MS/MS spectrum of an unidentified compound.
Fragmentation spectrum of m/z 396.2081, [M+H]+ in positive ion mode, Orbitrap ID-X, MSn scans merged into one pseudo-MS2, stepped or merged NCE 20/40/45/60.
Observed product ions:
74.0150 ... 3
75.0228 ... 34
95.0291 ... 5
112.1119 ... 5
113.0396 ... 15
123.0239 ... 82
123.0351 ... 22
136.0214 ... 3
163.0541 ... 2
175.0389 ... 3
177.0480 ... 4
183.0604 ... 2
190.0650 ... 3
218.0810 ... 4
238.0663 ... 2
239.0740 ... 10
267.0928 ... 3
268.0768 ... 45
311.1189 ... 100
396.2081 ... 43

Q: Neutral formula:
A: C23H26FN3O2
Q: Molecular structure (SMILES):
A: O=C(NCCN1CCCCC1)c1ccc2c(c1)N(C(=O)c1ccc(F)cc1)CC2
